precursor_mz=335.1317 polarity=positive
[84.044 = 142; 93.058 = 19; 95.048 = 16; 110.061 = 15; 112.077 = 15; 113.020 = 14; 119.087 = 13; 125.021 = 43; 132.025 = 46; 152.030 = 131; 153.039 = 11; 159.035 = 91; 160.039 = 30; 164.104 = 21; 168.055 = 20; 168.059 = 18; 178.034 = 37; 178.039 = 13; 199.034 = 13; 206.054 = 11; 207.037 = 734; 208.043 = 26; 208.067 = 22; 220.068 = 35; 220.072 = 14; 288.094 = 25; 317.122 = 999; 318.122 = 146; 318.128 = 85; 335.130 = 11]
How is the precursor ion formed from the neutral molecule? [M+H]+. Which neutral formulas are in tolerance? C16H16F2N4O2 (+0.9 ppm), C15H21ClF2N2O2 (-4.6 ppm), C8H24Cl2N8S (+6.7 ppm), C15H24Cl2N2O2 (+8.8 ppm); 69 CHNOPSFCl formulas within 10 ppm. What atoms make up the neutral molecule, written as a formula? C16H16F2N4O2. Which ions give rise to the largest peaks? 317.122 C16H15F2N4O+; 220.068 C11H8F2N3+; 207.037 C10H5F2N2O+; 178.034 C9H4F2N2+; 159.035 C9H4FN2+; 84.044 C4H6NO+. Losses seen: H2O (water) to 317.122. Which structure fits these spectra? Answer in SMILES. n1(-c2cc(F)cc(F)c2)ccc(C(=O)NC2CCNC(=O)CC2)n1. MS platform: Bruker timsTOF Pro 2. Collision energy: 20/40/60 eV combined. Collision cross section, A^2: 210.2.
